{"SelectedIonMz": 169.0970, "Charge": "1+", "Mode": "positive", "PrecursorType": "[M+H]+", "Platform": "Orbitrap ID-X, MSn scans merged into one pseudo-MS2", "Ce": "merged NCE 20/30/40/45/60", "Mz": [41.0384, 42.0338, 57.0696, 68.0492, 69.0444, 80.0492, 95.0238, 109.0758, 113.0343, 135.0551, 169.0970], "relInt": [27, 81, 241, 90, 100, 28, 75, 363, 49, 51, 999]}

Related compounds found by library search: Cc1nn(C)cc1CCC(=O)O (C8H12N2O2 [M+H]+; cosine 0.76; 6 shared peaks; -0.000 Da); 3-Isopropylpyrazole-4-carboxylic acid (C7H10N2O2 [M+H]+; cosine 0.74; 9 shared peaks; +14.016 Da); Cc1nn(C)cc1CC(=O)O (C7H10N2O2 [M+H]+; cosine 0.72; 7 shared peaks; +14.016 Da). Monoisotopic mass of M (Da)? 168.0899. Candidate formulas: C8H12N2O2 (-0.9 ppm). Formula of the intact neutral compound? C8H12N2O2. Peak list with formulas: 109.0758 C6H9N2+, 69.0444 C3H5N2+, 57.0696 C4H9+. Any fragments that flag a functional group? 57.0696 = butyl cation. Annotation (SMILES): CC(C)(C)c1[nH]ncc1C(=O)O.
